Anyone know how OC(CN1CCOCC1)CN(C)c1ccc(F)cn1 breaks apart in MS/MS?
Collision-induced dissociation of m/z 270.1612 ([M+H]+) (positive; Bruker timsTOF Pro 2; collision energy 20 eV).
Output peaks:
peaks = [(100.0763, 3, "C5H10NO+"), (139.0673, 7, "C7H8FN2+"), (144.1028, 8, "C7H14NO2+"), (183.0938, 100, "C9H12FN2O+"), (252.1515, 9, "C13H19FN3O+"), (270.1621, 25, "C13H21FN3O2+")]
